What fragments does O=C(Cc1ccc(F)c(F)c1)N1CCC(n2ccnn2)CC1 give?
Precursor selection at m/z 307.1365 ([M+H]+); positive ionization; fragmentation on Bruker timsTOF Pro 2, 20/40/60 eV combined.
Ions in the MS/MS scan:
strong (>30%): 84.0811 [C5H10N+] 127.0360 [C7H5F2+] 238.1048 [C13H14F2NO+]
medium (5-30%): 307.1368 [C15H17F2N4O+]
